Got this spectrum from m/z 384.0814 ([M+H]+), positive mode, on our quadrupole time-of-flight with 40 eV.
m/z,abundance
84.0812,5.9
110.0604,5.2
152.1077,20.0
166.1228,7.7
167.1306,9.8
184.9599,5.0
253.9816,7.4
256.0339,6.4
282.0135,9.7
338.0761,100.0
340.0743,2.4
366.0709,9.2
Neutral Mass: 383.0732
Precursor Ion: C17H23BrNO4+
Fragments: 366.0709 C17H21BrNO3+; 338.0761 C16H21BrNO2+; 282.0135 C12H13BrNO2+; 167.1306 C10H17NO+; 152.1077 C9H14NO+
Neutral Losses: H2O (water) to 366.0709; CH2O2 (formic acid (or H2O + CO)) to 338.0761
Diagnostic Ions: 84.0812 = tetrahydropyridinium (piperidine type)
Formula: C17H22BrNO4
Rdbe: 7
Groups: carboxylic acid, amide, benzene ring, piperidine, aryl bromide
Smiles: CC(CC(=O)O)CC(=O)N1CCC(Oc2cccc(Br)c2)CC1
